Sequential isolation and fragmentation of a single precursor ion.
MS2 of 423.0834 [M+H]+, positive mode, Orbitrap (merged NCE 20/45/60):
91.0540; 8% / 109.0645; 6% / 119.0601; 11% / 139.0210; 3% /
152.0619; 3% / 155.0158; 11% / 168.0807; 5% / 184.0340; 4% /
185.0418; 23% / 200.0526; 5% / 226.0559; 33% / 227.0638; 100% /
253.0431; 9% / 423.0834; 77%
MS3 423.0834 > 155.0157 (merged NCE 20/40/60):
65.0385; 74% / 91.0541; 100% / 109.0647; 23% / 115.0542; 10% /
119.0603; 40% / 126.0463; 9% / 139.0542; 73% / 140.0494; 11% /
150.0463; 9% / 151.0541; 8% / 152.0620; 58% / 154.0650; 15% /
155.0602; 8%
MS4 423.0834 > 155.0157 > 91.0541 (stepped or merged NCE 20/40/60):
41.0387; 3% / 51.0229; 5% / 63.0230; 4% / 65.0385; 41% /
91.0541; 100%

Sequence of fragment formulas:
C22H19N2O3S2+ -(C15H12N2OS)-> C7H7O2S+ -(O2S)-> C7H7+
- Determine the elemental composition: C22H18N2O3S2
- SMILES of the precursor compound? Cc1ccc(S(=O)(=O)CC(=O)Nc2nc(-c3ccc4ccccc4c3)cs2)cc1
